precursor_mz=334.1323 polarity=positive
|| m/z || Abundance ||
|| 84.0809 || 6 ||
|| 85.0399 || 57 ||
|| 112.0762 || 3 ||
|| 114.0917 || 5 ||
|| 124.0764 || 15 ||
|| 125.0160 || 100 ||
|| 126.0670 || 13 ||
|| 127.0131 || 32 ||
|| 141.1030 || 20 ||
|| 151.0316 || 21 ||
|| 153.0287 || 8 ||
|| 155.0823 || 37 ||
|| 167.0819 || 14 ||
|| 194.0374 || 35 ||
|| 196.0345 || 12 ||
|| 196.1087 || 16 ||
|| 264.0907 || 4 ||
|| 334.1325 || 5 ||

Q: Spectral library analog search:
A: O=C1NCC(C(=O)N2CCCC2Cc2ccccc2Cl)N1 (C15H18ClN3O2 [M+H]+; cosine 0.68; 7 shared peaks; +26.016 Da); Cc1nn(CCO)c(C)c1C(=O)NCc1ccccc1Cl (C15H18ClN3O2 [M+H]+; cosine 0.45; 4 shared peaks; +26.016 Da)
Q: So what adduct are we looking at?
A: [M+H]+
Q: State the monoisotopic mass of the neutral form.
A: 333.1244
Q: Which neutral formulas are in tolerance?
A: C9H22Cl2FN7O (+1.0 ppm), C17H20ClN3O2 (+1.9 ppm), C9H18F3N5O5 (-2.9 ppm), C13H13F2N9 (-3.5 ppm), C9H21F2N5O4S (-9.6 ppm); 59 CHNOPSFCl formulas within 10 ppm
Q: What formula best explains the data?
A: C17H20ClN3O2
Q: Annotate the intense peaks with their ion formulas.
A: 196.1087 C9H14N3O2+, 194.0374 C10H9ClNO+, 155.0823 C7H11N2O2+, 151.0316 C9H8Cl+, 141.1030 C7H13N2O+, 125.0160 C7H6Cl+, 124.0764 C7H10NO+, 85.0399 C3H5N2O+
Q: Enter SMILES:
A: Cc1noc(C(C)C)c1NC(=O)N1CCC1c1ccc(Cl)cc1
Q: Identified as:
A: 2-(4-chlorophenyl)-N-[3-methyl-5-(propan-2-yl)-1,2-oxazol-4-yl]azetidine-1-carboxamide
Q: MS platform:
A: Bruker timsTOF Pro 2
Q: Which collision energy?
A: 20 eV
Q: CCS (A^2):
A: 176.3
